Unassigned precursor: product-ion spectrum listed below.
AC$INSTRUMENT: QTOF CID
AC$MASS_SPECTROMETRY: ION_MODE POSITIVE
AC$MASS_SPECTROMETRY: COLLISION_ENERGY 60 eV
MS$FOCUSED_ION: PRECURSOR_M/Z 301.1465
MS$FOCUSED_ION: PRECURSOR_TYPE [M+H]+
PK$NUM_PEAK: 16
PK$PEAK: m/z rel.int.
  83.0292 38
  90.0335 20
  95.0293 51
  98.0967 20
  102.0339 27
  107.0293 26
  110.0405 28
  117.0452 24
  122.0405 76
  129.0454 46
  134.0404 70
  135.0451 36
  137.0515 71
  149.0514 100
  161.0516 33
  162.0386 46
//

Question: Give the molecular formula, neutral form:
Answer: C16H17FN4O
Question: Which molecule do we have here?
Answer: 4-{2-azabicyclo[4.1.0]heptane-2-carbonyl}-1-(2-fluorophenyl)-1H-pyrazol-5-amine
Question: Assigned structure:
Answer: Nc1c(C(=O)N2CCCC3CC32)cnn1-c1ccccc1F
